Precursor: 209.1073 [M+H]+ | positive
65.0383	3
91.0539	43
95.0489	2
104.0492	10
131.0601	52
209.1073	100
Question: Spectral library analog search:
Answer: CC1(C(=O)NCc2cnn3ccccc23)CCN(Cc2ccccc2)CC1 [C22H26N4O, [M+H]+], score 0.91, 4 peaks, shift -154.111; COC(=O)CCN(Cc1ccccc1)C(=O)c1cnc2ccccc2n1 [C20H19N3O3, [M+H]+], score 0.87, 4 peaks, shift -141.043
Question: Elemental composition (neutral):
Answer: C14H12N2
Question: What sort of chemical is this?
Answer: Organoheterocyclic compounds > Benzimidazoles
Question: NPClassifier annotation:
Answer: Alkaloids; Anthranilic acid alkaloids
Question: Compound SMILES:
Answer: c1(Cc2nc3ccccc3[nH]2)ccccc1
Question: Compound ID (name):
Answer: Bendazol
Question: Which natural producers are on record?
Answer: Illicium verum
Question: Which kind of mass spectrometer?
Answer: Orbitrap ID-X
Question: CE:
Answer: NCE 20/45/60 merged
